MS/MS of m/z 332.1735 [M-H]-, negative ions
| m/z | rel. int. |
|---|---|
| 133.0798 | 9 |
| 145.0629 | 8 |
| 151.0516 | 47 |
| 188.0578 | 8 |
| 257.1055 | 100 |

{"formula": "C16H23N5O3", "smiles": "Cc1noc(C)c1C(=O)NCC1OCCN(C)C1c1ccnn1C", "instrument": "Bruker timsTOF Pro 2", "collision_energy": "40 eV", "ccs": "178.2"}
